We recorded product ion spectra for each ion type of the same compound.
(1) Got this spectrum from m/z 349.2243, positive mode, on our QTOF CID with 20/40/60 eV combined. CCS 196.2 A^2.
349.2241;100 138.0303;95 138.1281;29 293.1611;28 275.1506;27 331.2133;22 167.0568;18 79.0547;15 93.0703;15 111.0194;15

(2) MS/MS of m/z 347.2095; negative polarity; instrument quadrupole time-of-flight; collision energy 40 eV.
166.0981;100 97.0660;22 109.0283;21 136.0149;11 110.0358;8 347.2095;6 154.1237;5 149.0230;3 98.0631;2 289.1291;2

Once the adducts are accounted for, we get 348.2170 from 349.2243 as [M+H]+; 348.2168 from 347.2095 as [M-H]-.
{"formula": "C18H28N4O3", "fragments": "from the [M-H]- precursor, 166.0981 C8H12N3O-; 136.0149 C5H2N3O2-; 110.0358 C4H4N3O-; 109.0283 C6H5O2-; 97.0660 C6H9O-", "smiles": "CC(C)COc1cc(NC(=O)N2CCC(O)(C3CCC3)CC2)ncn1"}
